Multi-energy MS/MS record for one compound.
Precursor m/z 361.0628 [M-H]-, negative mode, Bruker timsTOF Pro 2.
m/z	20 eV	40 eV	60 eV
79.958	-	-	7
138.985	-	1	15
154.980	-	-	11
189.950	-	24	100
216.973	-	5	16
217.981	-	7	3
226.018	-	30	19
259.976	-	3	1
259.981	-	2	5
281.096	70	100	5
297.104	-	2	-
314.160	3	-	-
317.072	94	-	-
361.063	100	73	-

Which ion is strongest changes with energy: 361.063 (C14H18ClN2O5S-) at the low end, 189.950 (C6H3ClO3S-) at the high end.
Q: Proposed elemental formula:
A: C14H19ClN2O5S
Q: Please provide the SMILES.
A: C1COCCN1CC(C)NS(=O)(=O)c1ccc(C(=O)O)c(Cl)c1
